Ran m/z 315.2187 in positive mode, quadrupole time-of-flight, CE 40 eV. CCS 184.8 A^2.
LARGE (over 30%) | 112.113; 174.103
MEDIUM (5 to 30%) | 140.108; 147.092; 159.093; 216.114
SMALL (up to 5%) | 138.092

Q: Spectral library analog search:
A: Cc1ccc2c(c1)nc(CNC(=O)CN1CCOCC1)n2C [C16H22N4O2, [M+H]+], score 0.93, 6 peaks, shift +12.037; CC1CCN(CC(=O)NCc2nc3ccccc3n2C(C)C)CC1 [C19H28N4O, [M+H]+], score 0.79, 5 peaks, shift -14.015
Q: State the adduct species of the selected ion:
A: [M+H]+
Q: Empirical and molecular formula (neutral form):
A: C18H26N4O
Q: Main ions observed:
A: 174.103 C10H12N3+; 159.093 C10H11N2+; 112.113 C7H14N+
Q: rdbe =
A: 8
Q: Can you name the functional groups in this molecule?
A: amide, tertiary amine, benzene ring, pyrrolidine, imidazole
Q: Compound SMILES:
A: Cc1ccc2c(c1)nc(CNC(=O)CN1CCC(C)(C)C1)n2C
